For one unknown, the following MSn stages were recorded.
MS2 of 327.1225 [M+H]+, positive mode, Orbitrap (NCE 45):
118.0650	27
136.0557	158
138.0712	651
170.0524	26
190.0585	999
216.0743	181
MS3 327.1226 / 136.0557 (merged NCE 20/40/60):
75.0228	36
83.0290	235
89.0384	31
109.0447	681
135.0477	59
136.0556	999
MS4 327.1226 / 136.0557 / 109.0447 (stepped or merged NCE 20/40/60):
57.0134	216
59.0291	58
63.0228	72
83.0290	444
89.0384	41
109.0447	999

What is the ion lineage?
C15H15F4N4+, minus C7H8F3N3 gives C8H7FN+, minus CHN gives C7H6F+
What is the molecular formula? C15H14F4N4
Tentative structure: Fc1ccc(N2CCN(c3nccc(C(F)(F)F)n3)CC2)cc1
